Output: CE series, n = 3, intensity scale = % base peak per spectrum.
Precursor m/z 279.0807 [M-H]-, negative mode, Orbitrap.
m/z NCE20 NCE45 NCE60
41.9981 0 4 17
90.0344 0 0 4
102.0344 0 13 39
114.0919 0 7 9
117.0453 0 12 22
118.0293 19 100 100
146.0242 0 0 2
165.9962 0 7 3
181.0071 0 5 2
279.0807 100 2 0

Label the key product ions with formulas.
102.0344 C7H4N-, 41.9981 CNO-
Elemental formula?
C13H16N2O3S
Candidate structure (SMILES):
CC(C)CCC(=O)NS(=O)(=O)c1cccc(C#N)c1
